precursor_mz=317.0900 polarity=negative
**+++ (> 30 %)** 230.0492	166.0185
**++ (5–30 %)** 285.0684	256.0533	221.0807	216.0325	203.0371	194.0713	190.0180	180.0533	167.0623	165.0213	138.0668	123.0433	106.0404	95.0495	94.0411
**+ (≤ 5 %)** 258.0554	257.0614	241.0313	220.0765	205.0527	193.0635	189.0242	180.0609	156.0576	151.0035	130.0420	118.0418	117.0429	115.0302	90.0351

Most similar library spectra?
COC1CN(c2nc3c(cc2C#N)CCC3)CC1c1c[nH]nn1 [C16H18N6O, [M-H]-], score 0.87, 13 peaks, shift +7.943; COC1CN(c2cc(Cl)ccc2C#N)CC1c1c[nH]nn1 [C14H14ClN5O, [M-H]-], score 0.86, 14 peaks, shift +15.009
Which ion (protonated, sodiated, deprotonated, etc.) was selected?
[M-H]-
Candidate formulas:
C11H21ClF2N2O2S (-2.4 ppm), C17H19ClN2S (+4.8 ppm), C14H15ClN6O (-7.3 ppm), C9H12F2N8O3 (-8.7 ppm); 67 CHNOPSFCl formulas within 10 ppm
Formula:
C14H15ClN6O
Give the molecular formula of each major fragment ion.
106.0404 C5H4N3-, 94.0411 C4H4N3-
Output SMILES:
COC1CN(c2nc(C)c(C#N)cc2Cl)CC1c1c[nH]nn1
Which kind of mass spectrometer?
Bruker timsTOF Pro 2
Collision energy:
40 eV
CCS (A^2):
186.3
